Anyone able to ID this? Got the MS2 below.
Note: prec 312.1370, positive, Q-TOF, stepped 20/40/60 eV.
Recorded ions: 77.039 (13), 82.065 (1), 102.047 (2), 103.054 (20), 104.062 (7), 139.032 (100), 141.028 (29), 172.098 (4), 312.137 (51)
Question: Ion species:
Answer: [M+H]+
Question: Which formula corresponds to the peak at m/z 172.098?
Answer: C8H14NO3+
Question: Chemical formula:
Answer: C16H22ClNO3
Question: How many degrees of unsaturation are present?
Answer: 6
Question: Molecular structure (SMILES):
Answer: COC(=O)C(O)C1CCN(Cc2ccc(Cl)c(C)c2)CC1
